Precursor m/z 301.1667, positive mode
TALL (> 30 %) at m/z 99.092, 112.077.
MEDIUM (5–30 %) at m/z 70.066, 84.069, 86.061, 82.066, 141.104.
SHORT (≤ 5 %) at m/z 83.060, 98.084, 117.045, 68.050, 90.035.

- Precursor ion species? [M+H]+
- Formula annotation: C16H20N4O2
- SMILES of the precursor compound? CC(=O)N1CCN(CCC(=O)Nc2ccccc2C#N)CC1
- Which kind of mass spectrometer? Bruker timsTOF Pro 2
- Collision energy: 60 eV
- CCS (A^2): 169.7
